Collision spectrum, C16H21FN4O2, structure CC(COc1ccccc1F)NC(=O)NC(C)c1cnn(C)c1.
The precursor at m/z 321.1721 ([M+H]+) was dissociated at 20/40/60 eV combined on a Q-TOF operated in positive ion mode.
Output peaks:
**Intense (> 30 %)** 109.077 [C6H9N2+]
**Moderate (5–30 %)** 83.061 [C4H7N2+],170.098 [C9H13FNO+],321.173 [C16H22FN4O2+]
**Faint (≤ 5 %)** 82.066,125.040 [C7H6FO+],152.082 [C7H10N3O+],153.072 [C9H10FO+],213.104 [C10H14FN2O2+],239.120 [C12H16FN2O2+]
CCS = 173.2
